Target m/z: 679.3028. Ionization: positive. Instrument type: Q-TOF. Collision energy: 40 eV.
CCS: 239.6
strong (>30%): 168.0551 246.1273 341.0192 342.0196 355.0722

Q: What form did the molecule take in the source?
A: [2M+H]+
Q: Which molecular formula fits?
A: C17H22FNO5
